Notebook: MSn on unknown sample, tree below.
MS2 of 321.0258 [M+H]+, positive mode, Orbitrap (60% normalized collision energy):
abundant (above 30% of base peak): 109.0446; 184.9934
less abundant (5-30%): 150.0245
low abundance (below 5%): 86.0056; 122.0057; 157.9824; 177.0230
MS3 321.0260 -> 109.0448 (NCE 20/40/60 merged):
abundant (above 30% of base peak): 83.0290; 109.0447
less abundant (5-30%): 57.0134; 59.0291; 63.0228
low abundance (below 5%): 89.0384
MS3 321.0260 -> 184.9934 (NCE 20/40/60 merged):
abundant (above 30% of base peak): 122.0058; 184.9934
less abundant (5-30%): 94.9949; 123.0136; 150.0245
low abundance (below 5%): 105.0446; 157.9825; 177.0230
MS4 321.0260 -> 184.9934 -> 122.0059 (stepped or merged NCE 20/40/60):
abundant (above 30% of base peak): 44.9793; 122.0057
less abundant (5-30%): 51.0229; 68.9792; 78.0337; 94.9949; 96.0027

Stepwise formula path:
C15H11ClFN2OS+ -(C8H5ClN2OS)-> C7H6F+
C15H11ClFN2OS+ -(C8H5FO)-> C7H6ClN2S+
FORMULA	C15H10ClFN2OS
SMILES	c1(Cl)cccc2sc(NC(=O)Cc3ccc(F)cc3)nc12
